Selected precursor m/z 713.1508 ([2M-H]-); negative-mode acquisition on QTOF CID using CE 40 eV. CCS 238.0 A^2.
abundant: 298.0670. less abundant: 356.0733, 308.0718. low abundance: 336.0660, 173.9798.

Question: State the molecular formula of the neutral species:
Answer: C14H16FN3O5S
Question: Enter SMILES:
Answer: CCN(c1cnn(C)c1)S(=O)(=O)c1ccc(OCC(=O)O)c(F)c1
